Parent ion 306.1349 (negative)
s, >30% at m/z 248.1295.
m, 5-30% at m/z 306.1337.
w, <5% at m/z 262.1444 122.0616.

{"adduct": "[M-H]-", "neutral_mass": "307.1420", "formula": "C16H21NO5", "rdbe": "7", "smiles": "CC(C(=O)Nc1cccc(OCC(=O)O)c1)C1CCOCC1", "name": "2-{3-[2-(oxan-4-yl)propanamido]phenoxy}acetic acid", "instrument": "Bruker timsTOF Pro 2", "collision_energy": "20 eV", "ccs": "184.6"}
